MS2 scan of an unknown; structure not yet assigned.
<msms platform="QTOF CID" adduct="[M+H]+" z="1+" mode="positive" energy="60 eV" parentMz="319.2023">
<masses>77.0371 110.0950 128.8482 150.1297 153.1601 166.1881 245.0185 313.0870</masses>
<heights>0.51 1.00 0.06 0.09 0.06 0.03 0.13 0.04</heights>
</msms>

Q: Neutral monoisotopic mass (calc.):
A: 318.1943
Q: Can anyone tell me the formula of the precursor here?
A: C18H27N2O3+
Q: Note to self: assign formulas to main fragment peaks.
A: 110.0950 C7H12N+, 77.0371 C6H5+
Q: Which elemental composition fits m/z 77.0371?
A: C6H5+
Q: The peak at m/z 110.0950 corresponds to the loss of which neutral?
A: C11H15NO3
Q: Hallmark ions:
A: 77.0371 = phenyl
Q: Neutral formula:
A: C18H26N2O3
Q: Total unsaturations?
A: 7
Q: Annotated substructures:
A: amide, phenol, tertiary amine, benzene ring, piperidine, morpholine
Q: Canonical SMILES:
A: CCN1CCC2OCCN(C(=O)CCc3ccc(O)cc3)C2C1
